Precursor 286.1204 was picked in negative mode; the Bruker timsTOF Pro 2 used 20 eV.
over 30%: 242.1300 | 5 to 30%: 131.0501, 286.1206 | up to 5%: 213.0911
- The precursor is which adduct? [M-H]-
- What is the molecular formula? C15H17N3O3
- Give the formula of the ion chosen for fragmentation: C15H16N3O3-
- Which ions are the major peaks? 242.1300 C14H16N3O-; 131.0501 C9H7O-
- What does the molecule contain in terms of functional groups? carboxylic acid; amide; benzene ring; pyrazole
- Molecular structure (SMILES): CCn1cc(NC(=O)CCc2ccccc2C(=O)O)cn1
- What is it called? 2-{2-[(1-ethyl-1H-pyrazol-4-yl)carbamoyl]ethyl}benzoic acid
